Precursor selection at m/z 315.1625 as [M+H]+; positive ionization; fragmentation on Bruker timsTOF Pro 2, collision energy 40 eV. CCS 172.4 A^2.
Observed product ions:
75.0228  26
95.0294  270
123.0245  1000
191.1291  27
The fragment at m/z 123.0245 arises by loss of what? C10H16N4. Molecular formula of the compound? C17H19FN4O. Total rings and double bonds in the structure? 10. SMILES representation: O=C(c1cccc(F)c1)N1CCC(c2n[nH]c(C3CC3)n2)CC1.
